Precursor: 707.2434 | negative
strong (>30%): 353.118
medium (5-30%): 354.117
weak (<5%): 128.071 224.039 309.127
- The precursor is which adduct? [2M-H]-
- Neutral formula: C16H22N2O5S
- SMILES: CNS(=O)(=O)c1ccc(CCC(=O)N2CCCC(C(=O)O)C2)cc1
- Which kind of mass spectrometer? Bruker timsTOF Pro 2
- Collision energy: 40 eV
- CCS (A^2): 245.1
